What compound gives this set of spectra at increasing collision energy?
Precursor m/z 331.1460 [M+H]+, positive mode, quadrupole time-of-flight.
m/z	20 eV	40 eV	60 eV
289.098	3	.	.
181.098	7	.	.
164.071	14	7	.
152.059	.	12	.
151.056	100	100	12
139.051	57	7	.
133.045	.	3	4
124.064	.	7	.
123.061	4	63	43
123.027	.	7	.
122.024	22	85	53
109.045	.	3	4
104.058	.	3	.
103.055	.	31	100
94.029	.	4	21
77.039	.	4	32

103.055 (C8H7+) becomes the base peak at high energy, while 151.056 (C9H8FO+) holds that role at low energy.
FRAGMENTS	164.071 C9H10NO2+, 151.056 C9H8FO+, 139.051 C6H7N2O2+, 123.061 C8H8F+, 122.024 C6H4NO2+, 103.055 C8H7+, 94.029 C5H4NO+, 77.039 C6H5+
FORMULA	C18H19FN2O3
SMILES	CC(C)Oc1ncccc1C(=O)NC1CCOc2ccc(F)cc21
